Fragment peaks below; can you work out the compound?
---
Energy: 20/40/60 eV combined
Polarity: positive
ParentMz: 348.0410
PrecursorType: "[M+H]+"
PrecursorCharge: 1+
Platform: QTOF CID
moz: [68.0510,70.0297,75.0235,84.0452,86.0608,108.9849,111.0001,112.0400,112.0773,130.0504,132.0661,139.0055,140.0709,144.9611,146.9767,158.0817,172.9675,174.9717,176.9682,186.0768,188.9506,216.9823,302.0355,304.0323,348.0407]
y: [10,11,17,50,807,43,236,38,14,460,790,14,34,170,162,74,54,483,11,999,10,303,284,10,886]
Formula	C14H15Cl2NO5
Smiles	O=C(O)C1CN(C(=O)CCOc2cccc(Cl)c2Cl)CCO1
